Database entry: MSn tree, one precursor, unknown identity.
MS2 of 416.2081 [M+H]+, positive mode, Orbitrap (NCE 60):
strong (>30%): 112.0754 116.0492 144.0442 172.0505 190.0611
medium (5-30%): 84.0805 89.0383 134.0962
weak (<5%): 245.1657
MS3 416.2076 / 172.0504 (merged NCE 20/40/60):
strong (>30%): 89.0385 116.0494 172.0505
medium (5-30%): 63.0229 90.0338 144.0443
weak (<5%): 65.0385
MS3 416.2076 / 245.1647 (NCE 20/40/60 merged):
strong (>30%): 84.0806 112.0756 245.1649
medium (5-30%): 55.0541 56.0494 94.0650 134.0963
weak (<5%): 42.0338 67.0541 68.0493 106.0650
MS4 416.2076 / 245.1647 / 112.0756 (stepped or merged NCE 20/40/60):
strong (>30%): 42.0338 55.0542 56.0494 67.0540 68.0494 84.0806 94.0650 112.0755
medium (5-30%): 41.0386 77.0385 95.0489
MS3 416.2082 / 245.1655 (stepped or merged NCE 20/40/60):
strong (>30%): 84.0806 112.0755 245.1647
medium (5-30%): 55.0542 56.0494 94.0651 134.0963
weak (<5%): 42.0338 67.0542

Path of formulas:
C24H26N5O2+, minus C15H20N2O gives C9H6N3O+
C24H26N5O2+, minus C9H5N3O gives C15H21N2O+, minus C9H11N gives C6H10NO+
- What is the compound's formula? C24H25N5O2
- Structure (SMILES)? CC1Cc2ccccc2N1C(=O)C1CCN(C(=O)c2cc(-c3ccncc3)n[nH]2)CC1
- State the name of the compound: 2-METHYL-1-{1-[5-(PYRIDIN-4-YL)-1H-PYRAZOLE-3-CARBONYL]PIPERIDINE-4-CARBONYL}-2,3-DIHYDRO-1H-INDOLE
